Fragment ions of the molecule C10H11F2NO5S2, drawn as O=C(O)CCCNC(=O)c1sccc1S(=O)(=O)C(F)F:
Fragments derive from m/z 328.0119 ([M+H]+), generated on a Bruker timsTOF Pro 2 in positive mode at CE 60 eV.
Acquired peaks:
109.982	999
86.990	555
174.952	525
81.988	504
77.003	348
102.967	312
130.962	285
83.967	194
